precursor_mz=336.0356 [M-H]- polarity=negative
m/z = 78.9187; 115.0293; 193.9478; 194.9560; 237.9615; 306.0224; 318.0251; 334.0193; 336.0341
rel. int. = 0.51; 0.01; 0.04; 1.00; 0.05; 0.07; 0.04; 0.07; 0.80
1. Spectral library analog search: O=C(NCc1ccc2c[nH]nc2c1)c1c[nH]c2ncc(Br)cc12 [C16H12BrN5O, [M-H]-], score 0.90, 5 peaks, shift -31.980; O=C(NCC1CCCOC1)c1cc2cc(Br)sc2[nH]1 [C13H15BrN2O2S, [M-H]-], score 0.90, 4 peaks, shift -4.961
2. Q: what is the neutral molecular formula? C14H16BrN3O2
3. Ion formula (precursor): C14H15BrN3O2-
4. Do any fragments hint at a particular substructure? 78.9187 = bromide
5. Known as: 6-bromo-N-{[1-(2-hydroxyethyl)cyclopropyl]methyl}-1H-1,3-benzodiazole-4-carboxamide
6. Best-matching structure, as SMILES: O=C(NCC1(CCO)CC1)c1cc(Br)cc2[nH]cnc12
7. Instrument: Bruker timsTOF Pro 2
8. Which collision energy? 40 eV
9. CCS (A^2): 167.4
